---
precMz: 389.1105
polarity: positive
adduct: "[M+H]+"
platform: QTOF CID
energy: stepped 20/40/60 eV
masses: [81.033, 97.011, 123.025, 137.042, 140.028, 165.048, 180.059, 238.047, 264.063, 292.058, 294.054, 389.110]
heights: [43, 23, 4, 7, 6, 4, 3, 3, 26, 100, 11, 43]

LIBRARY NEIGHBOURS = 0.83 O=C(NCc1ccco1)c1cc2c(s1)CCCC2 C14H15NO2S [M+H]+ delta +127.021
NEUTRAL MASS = 388.1028
CANDIDATE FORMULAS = C18H20N4O2S2 (+1.2 ppm), C11H17FN10OS2 (+5.1 ppm), C13H20F3N2O6P (+5.5 ppm), C14H17F5N2O5 (-6.5 ppm); 171 CHNOPSFCl formulas within 10 ppm
FORMULA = C18H20N4O2S2
PRECURSOR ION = C18H21N4O2S2+
RDBE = 11
SMILES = CC(Sc1nnc(Cc2cccs2)n1C1CC1)C(=O)NCc1ccco1
